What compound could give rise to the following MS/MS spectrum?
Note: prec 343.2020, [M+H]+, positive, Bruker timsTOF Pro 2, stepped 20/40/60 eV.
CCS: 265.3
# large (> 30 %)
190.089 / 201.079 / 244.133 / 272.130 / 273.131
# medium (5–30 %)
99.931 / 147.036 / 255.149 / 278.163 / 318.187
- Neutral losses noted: C4H9N (pyrrolidine) to 272.130
- Candidate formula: C20H26N2O3
- Compound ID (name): 2-(cyclopropylmethoxy)-1-[3-(pyrrolidine-1-carbonyl)-1,2,3,4-tetrahydroisoquinolin-2-yl]ethan-1-one
- Structure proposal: O=C(C1Cc2ccccc2CN1C(=O)COCC1CC1)N1CCCC1
